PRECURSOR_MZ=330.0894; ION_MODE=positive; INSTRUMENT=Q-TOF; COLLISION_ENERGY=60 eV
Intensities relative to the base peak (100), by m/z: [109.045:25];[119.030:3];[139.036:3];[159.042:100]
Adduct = [M+H]+
Formula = C14H14F3N3OS
Precursor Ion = C14H15F3N3OS+
Fragments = 159.042 C8H6F3+; 109.045 C7H6F+
Rdbe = 8
Groups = amide, tertiary amine, benzene ring, thiazole, trifluoromethyl
Smiles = FC(F)(F)c1ccc(CN(C)CC(=O)Nc2nccs2)cc1
